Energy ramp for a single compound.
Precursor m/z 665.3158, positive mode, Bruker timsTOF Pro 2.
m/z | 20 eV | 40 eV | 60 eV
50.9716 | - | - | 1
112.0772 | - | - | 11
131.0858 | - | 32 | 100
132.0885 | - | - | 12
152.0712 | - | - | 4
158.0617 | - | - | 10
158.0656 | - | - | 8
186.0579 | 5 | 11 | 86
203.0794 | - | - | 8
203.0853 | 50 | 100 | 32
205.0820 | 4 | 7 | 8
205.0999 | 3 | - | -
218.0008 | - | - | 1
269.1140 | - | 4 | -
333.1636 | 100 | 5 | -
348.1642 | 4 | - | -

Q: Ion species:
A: [2M+H]+
Q: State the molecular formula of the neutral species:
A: C18H24N2O2S
Q: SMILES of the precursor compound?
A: NC(=O)C1CCCN(C(=O)CSC2CCCc3ccccc32)C1
Q: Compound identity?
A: 1-[2-(1,2,3,4-tetrahydronaphthalen-1-ylsulfanyl)acetyl]piperidine-3-carboxamide
